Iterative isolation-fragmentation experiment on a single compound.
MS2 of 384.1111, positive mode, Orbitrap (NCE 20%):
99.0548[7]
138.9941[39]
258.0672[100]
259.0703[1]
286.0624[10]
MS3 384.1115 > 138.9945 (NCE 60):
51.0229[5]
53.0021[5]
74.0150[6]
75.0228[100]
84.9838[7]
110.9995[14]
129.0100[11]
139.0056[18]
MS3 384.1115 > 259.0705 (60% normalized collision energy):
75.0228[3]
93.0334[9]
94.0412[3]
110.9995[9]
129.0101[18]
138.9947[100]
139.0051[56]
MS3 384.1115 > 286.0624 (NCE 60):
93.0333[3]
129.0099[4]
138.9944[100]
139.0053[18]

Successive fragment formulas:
C20H19ClN3O3+ -(C13H15N3O2)-> C7H4ClO+
C20H19ClN3O3+ -(C4H6N2O)-> C16H13ClNO2+
Which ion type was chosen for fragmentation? [M+H]+
MolecularFormula: C20H18ClN3O3
Structure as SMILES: O=C(NC(Cc1ccccc1)C(=O)Nc1cc(C)on1)c1ccccc1Cl
